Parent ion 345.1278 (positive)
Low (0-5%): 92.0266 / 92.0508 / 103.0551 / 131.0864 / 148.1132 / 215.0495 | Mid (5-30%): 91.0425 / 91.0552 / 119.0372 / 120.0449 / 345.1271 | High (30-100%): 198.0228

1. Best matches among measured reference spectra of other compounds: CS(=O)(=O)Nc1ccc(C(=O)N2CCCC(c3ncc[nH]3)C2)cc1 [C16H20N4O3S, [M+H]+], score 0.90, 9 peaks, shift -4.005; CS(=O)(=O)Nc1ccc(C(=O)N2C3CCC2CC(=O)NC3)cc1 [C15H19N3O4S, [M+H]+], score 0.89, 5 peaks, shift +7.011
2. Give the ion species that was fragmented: [M+H]+
3. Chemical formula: C18H20N2O3S
4. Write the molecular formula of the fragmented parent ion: C18H21N2O3S+
5. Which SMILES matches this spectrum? CS(=O)(=O)Nc1ccc(C(=O)NCC2(c3ccccc3)CC2)cc1
6. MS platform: Bruker timsTOF Pro 2
7. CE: stepped 20/40/60 eV
8. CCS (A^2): 187.9
